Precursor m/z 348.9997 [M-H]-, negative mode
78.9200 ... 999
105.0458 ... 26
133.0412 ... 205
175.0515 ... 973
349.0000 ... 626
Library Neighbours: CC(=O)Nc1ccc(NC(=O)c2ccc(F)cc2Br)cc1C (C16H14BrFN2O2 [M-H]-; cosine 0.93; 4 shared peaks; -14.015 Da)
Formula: C15H12BrFN2O2
Smiles: c1cc(F)cc(Br)c1C(=O)Nc1ccc(NC(C)=O)cc1
Instrument: Bruker timsTOF Pro 2
Collision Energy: stepped 20/40/60 eV
Ccs: 173.3
